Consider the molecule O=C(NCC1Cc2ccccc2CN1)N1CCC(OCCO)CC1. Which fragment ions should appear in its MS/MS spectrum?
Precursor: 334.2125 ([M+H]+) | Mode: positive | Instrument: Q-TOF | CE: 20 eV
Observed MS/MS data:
mz[146.1181] = 100,
mz[189.1026] = 96,
mz[334.2129] = 72,
mz[84.0813] = 6,
mz[105.0706] = 2
